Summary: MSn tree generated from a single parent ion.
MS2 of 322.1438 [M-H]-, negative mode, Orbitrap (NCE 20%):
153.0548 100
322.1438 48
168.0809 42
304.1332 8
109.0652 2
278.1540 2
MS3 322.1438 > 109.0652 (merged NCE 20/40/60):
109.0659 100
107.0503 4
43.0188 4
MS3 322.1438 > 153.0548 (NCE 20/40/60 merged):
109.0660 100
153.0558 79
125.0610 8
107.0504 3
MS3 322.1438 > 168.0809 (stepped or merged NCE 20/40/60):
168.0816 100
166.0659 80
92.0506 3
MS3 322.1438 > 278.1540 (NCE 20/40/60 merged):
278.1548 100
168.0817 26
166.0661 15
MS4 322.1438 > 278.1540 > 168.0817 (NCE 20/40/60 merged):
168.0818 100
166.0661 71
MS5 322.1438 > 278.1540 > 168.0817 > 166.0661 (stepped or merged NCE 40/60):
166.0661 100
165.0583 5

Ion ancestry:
C20H20NO3- -(C13H11NO2)-> C7H9O-
C20H20NO3- -(C12H11N)-> C8H9O3-
C20H20NO3- -(C8H10O3)-> C12H10N-
C20H20NO3- -(CO2)-> C19H20NO- -(C7H10O)-> C12H10N- -(H2)-> C12H8N-
1. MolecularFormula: C20H21NO3
2. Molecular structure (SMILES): O=C(O)C1CCCCC1C(=O)Nc1ccccc1-c1ccccc1
